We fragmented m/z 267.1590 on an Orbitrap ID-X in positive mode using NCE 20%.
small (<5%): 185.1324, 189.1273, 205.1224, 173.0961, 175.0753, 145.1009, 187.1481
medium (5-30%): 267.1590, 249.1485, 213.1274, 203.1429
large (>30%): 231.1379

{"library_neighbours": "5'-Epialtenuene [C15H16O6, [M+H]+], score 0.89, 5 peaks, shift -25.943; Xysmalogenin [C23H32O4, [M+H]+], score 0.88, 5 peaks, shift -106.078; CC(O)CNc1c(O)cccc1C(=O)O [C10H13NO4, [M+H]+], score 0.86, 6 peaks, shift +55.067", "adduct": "[M+H]+", "formula": "C15H22O4", "fragments": "249.1485 C15H21O3+, 231.1379 C15H19O2+, 213.1274 C15H17O+, 203.1429 C14H19O+, 189.1273 C13H17O+, 185.1324 C14H17+", "np_class": "Terpenoids; Sesquiterpenoids", "smiles": "CC1=C2CC3C(CCC3(C)O)C(C)(O)CC2OC1=O", "name": "Zedoalactone c", "main_genus": "Curcuma"}
